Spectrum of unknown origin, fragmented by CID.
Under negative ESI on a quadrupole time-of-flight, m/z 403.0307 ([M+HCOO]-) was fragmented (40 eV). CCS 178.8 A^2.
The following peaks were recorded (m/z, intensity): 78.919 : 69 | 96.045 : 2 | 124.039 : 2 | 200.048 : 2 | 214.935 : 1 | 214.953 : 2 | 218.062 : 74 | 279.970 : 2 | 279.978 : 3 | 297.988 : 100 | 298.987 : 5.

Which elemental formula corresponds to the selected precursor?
C15H17BrFN2O5-
Which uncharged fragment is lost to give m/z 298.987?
C4H8O3
What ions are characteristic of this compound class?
78.919 = bromide
Based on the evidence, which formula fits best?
C14H16BrFN2O3
List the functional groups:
amide; alcohol; benzene ring; piperidine; aryl fluoride; aryl bromide
Annotated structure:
c1c(Br)cc(F)cc1C(=O)N1CCCC(O)(CC(N)=O)C1
Which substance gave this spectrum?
2-[1-(3-bromo-5-fluorobenzoyl)-3-hydroxypiperidin-3-yl]acetamide
